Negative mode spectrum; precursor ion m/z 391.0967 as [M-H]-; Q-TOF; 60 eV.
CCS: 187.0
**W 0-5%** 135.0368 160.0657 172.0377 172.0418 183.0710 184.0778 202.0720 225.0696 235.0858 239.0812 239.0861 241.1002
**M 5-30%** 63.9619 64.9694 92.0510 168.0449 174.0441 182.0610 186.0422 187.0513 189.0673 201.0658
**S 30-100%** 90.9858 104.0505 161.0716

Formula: C18H20N2O6S
Smiles: c1(C(=O)O)cc(CN(C)C(=O)c2cccc(N3CCCS3(=O)=O)c2)oc1C
